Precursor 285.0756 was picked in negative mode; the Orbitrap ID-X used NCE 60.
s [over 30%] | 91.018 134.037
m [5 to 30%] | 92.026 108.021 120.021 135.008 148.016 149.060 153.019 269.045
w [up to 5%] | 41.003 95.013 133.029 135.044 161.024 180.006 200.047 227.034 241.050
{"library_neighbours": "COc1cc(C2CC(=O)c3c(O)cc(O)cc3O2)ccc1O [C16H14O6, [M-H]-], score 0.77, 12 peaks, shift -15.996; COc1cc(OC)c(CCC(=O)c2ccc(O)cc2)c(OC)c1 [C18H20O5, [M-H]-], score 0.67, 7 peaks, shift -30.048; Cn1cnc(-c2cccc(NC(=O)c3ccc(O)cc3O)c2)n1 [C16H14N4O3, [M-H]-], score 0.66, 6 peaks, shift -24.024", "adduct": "[M-H]-", "formula": "C16H14O5", "fragments": "135.008 C7H3O3-, 134.037 C8H6O2-, 91.018 C6H3O-", "class": "Linear 1,3-diarylpropanoids", "smiles": "COc1cc(C=CC(=O)c2ccc(O)cc2O)ccc1O", "name": "Homobutein", "main_family": "Fabaceae"}
